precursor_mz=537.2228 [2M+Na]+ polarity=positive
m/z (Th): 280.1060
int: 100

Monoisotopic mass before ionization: 257.1164. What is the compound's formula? C14H15N3O2. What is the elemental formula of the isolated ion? C28H30N6NaO4+. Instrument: Bruker timsTOF Pro 2. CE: 20 eV. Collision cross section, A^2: 222.4.
